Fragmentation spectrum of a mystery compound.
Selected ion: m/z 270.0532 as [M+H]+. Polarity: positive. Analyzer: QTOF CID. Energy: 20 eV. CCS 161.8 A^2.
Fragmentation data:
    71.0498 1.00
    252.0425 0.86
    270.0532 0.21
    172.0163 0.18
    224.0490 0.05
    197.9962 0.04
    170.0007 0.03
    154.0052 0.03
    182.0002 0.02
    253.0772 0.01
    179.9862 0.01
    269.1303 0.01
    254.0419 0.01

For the [M+H]+ case the neutral comes to 270.0532 - 1.0073 = 269.0459 Da.
Of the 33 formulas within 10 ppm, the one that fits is C12H12ClNO4 (+1.6 ppm, RDBE 7).
Breaking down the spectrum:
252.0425 C12H11ClNO3+, loss of water (H2O)
224.0490 C11H11ClNO2+, loss of formic acid (or H2O + CO) (CH2O2)
197.9962 C8H5ClNO3+, loss of C4H8O
172.0163 C7H7ClNO2+, loss of C5H6O2
170.0007 C7H5ClNO2+, loss of C5H8O2
71.0498 C4H7O+, loss of C8H6ClNO3
Fragmentation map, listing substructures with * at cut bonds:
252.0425 *C(=O)c1cc(NC(=O)C2CCCO2)ccc1Cl
224.0490 *c1cc(NC(=O)C2CCCO2)ccc1Cl
197.9962 *C(=O)Nc1ccc(Cl)c(C(=O)O)c1
172.0163 *Nc1ccc(Cl)c(C(=O)O)c1
Matched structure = 2-chloro-5-[(2S)-oxolane-2-amido]benzoic acid, C12H12ClNO4, C1(C(=O)Nc2ccc(Cl)c(C(=O)O)c2)CCCO1
